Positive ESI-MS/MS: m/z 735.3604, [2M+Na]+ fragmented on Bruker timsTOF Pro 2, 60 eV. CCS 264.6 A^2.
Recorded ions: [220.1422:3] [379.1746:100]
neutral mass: 356.1848
formula: C19H24N4O3
fragments: 379.1746 C19H24N4NaO3+
groups: amide; lactam; tertiary amine; nitrile; benzene ring; piperazine
smiles: N#Cc1ccccc1OCC(=O)N1CCN(C2CCCCNC2=O)CC1
